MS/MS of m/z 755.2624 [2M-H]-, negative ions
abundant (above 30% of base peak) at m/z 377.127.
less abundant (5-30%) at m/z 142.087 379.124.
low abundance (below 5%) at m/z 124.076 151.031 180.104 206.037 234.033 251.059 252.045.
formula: C19H23ClN2O4
fragments: 377.127 C19H22ClN2O4-; 142.087 C7H12NO2-
rdbe: 9
smiles: C1C(=O)N(C)C(c2cccc(Cl)c2)C1C(=O)NC1CCC(C(=O)O)CC1
instrument: Bruker timsTOF Pro 2
collision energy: 60 eV
ccs: 270.6
